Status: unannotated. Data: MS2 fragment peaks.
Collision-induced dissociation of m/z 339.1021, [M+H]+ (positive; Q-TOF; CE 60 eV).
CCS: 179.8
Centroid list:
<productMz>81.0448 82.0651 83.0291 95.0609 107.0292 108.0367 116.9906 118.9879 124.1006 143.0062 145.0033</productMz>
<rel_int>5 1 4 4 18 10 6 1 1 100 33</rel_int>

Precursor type [M+H]+; M(neutral) = 339.1021 - 1.0073 = 338.0948 Da.
Mass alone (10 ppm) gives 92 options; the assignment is C15H16ClFN4O2, error +0.7 ppm, RDBE 9.
Taking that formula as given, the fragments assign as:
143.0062 C7H5ClF+, loss of C8H12N4O2
108.0367 C7H5F+, loss of C8H12ClN4O2
107.0292 C7H4F+, loss of C8H13ClN4O2
The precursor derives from 1-{1-[(4-chloro-3-fluorophenyl)methyl]piperidin-3-yl}-1H-1,2,3-triazole-4-carboxylic acid (C15H16ClFN4O2), SMILES O=C(O)c1cn(C2CCCN(Cc3ccc(Cl)c(F)c3)C2)nn1.
